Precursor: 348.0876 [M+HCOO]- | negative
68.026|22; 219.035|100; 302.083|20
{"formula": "C14H14ClN5O", "fragments": "302.083 C14H13ClN5O-; 219.035 C11H8ClN2O-; 68.026 C2H2N3-", "smiles": "c1(N2CCC(O)(Cn3ccnn3)C2)ccc(Cl)cc1C#N", "name": "5-chloro-2-{3-hydroxy-3-[(1H-1,2,3-triazol-1-yl)methyl]pyrrolidin-1-yl}benzonitrile", "instrument": "Bruker timsTOF Pro 2", "collision_energy": "stepped 20/40 eV", "ccs": "177.9"}
